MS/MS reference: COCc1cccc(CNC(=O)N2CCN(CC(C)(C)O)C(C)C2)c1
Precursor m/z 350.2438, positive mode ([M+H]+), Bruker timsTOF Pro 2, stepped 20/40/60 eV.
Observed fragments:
Major (>30%)	173.166,155.155
Moderate (5-30%)	350.245,105.070,98.097
Minor (<5%)	140.131,100.113,84.082
